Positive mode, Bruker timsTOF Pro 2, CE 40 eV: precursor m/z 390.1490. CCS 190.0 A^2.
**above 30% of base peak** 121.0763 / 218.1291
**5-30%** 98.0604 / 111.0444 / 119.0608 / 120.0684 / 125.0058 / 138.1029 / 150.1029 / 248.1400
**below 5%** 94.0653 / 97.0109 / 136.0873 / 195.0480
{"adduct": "[M+H]+", "neutral_mass": "389.1409", "formula": "C19H23N3O4S", "groups": "amide; benzene ring; pyrazole", "smiles": "O=C(NC1CCc2[nH]ncc2C1)C1(S(=O)(=O)c2ccccc2)CCOCC1", "name": "4-(benzenesulfonyl)-N-(4,5,6,7-tetrahydro-1H-indazol-5-yl)oxane-4-carboxamide"}
